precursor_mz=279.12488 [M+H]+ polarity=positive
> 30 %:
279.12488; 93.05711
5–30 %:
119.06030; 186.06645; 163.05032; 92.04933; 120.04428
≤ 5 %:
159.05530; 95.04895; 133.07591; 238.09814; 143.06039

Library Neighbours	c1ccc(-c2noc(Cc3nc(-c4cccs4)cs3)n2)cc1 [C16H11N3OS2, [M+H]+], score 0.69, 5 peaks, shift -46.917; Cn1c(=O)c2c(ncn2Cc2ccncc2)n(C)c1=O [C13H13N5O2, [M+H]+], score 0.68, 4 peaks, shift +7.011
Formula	C16H14N4O
Class	Carboxylic acids and derivatives / Amino acids, peptides, and analogues
Smiles	CC1=NN(c2ccccc2)C(=O)C1N=Nc1ccccc1
Instrument	Orbitrap ID-X
Collision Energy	NCE 20%
